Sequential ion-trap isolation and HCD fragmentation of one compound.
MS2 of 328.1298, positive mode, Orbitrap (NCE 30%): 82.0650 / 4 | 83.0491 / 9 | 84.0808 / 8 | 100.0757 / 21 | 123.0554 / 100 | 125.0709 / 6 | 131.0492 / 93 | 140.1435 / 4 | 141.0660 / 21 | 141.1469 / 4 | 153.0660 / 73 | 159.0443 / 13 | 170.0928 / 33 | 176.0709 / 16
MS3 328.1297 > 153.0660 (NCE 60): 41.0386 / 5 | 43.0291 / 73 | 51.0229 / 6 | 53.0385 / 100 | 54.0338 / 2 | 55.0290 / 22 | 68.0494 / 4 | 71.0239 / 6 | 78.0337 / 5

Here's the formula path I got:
C17H18N3O4+ -(C10H9NO2)-> C7H9N2O2+
1. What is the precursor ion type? [M+H]+
2. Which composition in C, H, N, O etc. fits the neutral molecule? C17H17N3O4
3. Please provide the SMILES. c1(C2(NC(=O)Cc3coc4ccccc34)CCOCC2)ncon1
